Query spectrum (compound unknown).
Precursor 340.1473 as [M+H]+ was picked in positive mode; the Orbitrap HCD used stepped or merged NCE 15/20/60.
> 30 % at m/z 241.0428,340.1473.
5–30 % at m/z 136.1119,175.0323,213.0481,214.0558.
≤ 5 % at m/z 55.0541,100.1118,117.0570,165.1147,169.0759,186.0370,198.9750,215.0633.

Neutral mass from [M+H]+: 340.1473 - 1.0073 = 339.1400 Da.
Accurate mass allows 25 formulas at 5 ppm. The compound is C19H21N3OS (-1.5 ppm, 11 rings plus double bonds).
Proposed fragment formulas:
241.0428 C13H9N2OS+, loss of C6H13N
214.0558 C12H10N2S+, loss of C7H12NO
213.0481 C12H9N2S+, loss of C7H13NO
Parts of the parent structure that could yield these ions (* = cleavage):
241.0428 *C(=O)Cc1csc2nc(-c3ccccc3)cn12
214.0558 *Cc1csc2nc(-c3ccccc3)cn12
213.0481 *Cc1csc2nc(-c3ccccc3)cn12
The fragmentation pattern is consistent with CC1CCN(C(=O)Cc2csc3nc(-c4ccccc4)cn23)CC1, formula C19H21N3OS.
